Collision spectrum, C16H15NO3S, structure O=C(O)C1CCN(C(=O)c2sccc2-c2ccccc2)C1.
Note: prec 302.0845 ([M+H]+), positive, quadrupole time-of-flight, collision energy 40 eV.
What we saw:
above 30% of base peak: 187.0219. 5-30%: 115.0549	159.0269.
Collision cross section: 164.5
